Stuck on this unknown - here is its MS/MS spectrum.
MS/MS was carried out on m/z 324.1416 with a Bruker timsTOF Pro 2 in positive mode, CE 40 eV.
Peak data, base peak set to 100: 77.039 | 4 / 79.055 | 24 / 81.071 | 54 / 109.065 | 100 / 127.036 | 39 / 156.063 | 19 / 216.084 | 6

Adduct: [M+H]+
Formula: C17H19F2NO3
Rdbe: 8
Smiles: O=C(O)CCN(Cc1cccc(F)c1F)C(=O)C1C2CCCC21
